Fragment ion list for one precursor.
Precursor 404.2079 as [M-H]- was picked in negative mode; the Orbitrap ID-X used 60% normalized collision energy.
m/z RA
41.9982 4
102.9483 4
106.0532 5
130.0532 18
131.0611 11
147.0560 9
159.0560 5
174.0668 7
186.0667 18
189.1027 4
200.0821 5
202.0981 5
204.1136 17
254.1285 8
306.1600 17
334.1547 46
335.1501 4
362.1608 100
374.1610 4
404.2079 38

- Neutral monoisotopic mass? 405.2165
- Composition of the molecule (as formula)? C23H27N5O2
- State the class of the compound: Piperidines / N-acylpiperidines
- Contained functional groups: amide, ketone, benzene ring, piperidine, imidazole, pyrazole
- Propose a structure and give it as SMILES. Cc1nc2ccc(C(=O)N3CCC4(CC3)CC(=O)c3c(cnn3C(C)C)C4)cc2[nH]1
